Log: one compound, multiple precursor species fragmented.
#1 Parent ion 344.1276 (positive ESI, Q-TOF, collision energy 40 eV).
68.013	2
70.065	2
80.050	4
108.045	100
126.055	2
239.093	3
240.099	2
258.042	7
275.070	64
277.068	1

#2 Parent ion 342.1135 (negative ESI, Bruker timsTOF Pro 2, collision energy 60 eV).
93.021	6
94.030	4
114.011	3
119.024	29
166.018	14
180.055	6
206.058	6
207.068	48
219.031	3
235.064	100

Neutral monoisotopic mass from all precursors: 343.1203 from 344.1276 as [M+H]+, 343.1208 from 342.1135 as [M-H]-.
formula	C17H18ClN5O
fragments	from the [M+H]+ precursor, 275.070 C13H12ClN4O+; 258.042 C13H9ClN3O+; 108.045 C6H6NO+; 80.050 C5H6N+
smiles	c1(OC2CCNC2)ccnc(CNc2ncc(Cl)c(C)c2C#N)c1
